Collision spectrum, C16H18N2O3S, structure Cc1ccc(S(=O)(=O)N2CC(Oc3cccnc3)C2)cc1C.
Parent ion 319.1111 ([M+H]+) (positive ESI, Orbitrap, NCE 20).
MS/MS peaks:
strong (>30%): 169.0316 [C8H9O2S+] 224.0738 [C11H14NO2S+] 319.1106 [C16H19N2O3S+]
medium (5-30%): 264.0686
weak (<5%): 122.0599 [C7H8NO+] 123.0802 133.0758 [C8H9N2+] 180.9842
